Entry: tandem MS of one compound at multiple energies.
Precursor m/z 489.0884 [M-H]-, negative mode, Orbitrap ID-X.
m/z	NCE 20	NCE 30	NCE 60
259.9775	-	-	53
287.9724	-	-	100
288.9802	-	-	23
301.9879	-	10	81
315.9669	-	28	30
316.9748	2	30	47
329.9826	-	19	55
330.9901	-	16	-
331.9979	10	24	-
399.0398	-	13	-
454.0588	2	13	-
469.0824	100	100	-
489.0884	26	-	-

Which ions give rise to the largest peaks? 469.0824 C23H19Cl2N4O3-; 454.0588 C22H16Cl2N4O3-; 301.9879 C14H6Cl2N3O-. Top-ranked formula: C23H21Cl2FN4O3. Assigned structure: C=CC(=O)N1CCC(Oc2cc3c(Nc4ccc(Cl)c(Cl)c4F)ncnc3cc2OC)CC1. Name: Poziotinib.
